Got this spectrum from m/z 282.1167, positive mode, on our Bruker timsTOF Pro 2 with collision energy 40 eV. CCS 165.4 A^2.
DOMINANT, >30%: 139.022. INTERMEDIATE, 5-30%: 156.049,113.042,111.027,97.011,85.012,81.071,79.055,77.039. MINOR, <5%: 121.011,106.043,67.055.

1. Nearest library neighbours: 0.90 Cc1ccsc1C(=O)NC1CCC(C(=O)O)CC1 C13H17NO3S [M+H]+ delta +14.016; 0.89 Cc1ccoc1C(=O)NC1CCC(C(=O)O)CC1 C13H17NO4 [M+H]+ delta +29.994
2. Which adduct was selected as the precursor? [M+H]+
3. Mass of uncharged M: 281.1086
4. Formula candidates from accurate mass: C14H19NO3S (+3.1 ppm), C10H18F2N3O2P (-3.7 ppm), C9H20ClN5OS (+6.1 ppm); 20 CHNOPSFCl formulas within 10 ppm
5. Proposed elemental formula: C14H19NO3S
6. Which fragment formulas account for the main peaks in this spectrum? 139.022 C7H7OS+, 111.027 C6H7S+, 97.011 C5H5S+, 85.012 C4H5S+, 81.071 C6H9+
7. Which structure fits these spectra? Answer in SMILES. C(C)c1ccsc1C(=O)NC1CCC(C(=O)O)CC1
